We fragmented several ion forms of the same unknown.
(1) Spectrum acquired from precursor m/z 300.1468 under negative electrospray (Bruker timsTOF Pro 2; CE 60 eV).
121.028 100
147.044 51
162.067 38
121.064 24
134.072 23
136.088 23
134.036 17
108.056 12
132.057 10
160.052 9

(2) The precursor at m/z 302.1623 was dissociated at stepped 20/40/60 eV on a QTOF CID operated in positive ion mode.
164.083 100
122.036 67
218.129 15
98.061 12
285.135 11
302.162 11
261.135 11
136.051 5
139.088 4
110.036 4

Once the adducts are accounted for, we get 301.1541 from 300.1468 as [M-H]-; 301.1550 from 302.1623 as [M+H]+.
{"formula": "C15H19N5O2", "fragments": "from the [M-H]- precursor, 162.067 C8H8N3O-, 136.088 C7H10N3-, 134.072 C7H8N3-, 134.036 C6H4N3O-, 108.056 C5H6N3-", "smiles": "Cc1noc(C2CC2)c1NC(=O)Nc1cc(C2CC2C)n[nH]1"}
